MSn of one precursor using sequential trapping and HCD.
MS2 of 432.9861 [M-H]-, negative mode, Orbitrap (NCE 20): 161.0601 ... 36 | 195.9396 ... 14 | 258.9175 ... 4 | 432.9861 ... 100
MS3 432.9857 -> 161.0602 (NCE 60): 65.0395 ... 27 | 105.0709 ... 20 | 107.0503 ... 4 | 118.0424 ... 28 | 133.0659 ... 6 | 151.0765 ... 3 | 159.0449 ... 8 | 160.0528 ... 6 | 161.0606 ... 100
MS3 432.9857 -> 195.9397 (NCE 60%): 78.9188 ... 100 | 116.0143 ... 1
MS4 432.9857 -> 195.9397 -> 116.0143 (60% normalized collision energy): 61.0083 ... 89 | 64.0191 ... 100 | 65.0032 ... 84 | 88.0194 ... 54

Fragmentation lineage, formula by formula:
C18H14BrN2O4S- -(C8H5BrN2O2S)-> C10H9O2-
Q: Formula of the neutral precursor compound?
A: C18H15BrN2O4S
Q: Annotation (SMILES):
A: Cc1cc2c(cc1C)C(C(=O)NS(=O)(=O)c1cc(Br)cc(C#N)c1)CO2
